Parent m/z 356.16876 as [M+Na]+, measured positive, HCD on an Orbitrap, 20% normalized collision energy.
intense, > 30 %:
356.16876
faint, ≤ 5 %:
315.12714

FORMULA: C16H23N5O3
GROUPS: amide; methoxy; pyrazole; pyrimidine
SMILES: Cc1cc(C)n(-c2nc(CC)cc(=O)n2CC(=O)NCCOC)n1
